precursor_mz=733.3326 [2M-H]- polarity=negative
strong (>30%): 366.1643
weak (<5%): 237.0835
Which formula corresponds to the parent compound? C21H22FN3O2. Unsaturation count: 12. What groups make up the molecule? carboxylic acid, secondary amine, benzene ring, pyrazole, aryl fluoride. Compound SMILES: CC(C)C(NCc1cn(-c2ccccc2)nc1-c1ccc(F)cc1)C(=O)O. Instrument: Bruker timsTOF Pro 2. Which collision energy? 20/40/60 eV combined. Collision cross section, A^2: 270.4.
